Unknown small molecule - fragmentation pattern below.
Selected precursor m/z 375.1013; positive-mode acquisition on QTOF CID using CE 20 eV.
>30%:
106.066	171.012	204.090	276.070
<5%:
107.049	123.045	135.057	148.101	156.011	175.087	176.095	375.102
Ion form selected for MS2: [M+H]+. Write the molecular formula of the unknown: C18H18N2O5S. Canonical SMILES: c1(NS(=O)(=O)c2ccc(OC)cc2)ccc(CN2C(=O)CCC2=O)cc1. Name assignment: N-{4-[(2,5-dioxopyrrolidin-1-yl)methyl]phenyl}-4-methoxybenzene-1-sulfonamide.
